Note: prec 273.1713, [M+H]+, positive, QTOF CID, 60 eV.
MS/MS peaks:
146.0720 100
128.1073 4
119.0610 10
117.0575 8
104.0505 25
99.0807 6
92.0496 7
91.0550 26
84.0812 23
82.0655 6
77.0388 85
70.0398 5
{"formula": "C15H20N4O", "smiles": "CC(NCc1nncn1-c1ccccc1)C1CCCO1", "name": "[1-(oxolan-2-yl)ethyl][(4-phenyl-4H-1,2,4-triazol-3-yl)methyl]amine"}
